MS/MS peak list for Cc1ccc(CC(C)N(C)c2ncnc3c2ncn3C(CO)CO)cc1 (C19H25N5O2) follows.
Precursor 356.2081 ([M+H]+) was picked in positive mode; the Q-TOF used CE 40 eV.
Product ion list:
strong (>30%): 150.0778 105.0701 224.1150
medium (5-30%): 133.1016 356.2090 206.1042
weak (<5%): 236.1148 176.0939
